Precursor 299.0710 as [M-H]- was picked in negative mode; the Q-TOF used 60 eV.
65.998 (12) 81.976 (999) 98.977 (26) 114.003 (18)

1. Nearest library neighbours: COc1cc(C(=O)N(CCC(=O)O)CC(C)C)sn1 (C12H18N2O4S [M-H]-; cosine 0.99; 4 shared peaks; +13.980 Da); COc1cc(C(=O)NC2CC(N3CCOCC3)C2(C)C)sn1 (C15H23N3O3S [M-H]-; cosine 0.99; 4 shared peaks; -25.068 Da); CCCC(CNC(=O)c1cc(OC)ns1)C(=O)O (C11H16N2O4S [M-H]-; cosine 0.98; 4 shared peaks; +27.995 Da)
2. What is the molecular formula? C12H16N2O5S
3. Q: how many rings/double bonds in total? 6
4. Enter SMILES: COc1cc(C(=O)NCC2(C(=O)O)CCOCC2)sn1
